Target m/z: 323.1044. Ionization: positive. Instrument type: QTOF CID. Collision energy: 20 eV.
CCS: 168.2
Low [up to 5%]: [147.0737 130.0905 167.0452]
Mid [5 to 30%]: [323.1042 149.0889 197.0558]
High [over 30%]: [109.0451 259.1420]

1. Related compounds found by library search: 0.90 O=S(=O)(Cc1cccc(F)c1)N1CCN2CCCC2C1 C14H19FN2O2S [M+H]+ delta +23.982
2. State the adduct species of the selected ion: [M+H]+
3. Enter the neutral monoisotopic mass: 322.0963
4. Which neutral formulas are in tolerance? C9H21Cl2FN4O3 (-1.1 ppm), C13H17F3N2O2S (+2.6 ppm), C9H17F3N2O7 (-5.2 ppm), C16H16F2N2OS (+6.2 ppm), C18H17F3S (-9.9 ppm); 68 CHNOPSFCl formulas within 10 ppm
5. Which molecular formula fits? C13H17F3N2O2S
6. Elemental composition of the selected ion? C13H18F3N2O2S+
7. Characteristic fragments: 109.0451 = fluorobenzyl
8. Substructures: tertiary amine, sulfonamide, benzene ring, piperazine, aryl fluoride
9. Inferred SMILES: O=S(=O)(Cc1cccc(F)c1)N1CCN(CC(F)F)CC1
